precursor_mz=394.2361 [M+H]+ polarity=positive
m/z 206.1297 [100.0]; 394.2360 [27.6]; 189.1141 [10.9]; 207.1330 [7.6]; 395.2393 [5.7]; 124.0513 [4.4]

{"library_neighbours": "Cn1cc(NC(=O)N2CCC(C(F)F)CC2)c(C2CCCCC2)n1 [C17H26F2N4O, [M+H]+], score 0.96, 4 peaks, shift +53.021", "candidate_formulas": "C13H31F4N7S (-2.4 ppm), C21H27N7O (+2.8 ppm), C23H33F2NS (-3.4 ppm), C18H33F2N3O2S (+6.8 ppm), C21H32FN3OS (+9.7 ppm); 45 CHNOPSFCl formulas within 10 ppm", "formula": "C21H27N7O", "smiles": "Cc1cc(NC(=O)N2CCN(c3ccc(C#N)cn3)CC2)nn1C1CCCCC1", "instrument": "Bruker timsTOF Pro 2", "collision_energy": "20 eV", "ccs": "192.5"}
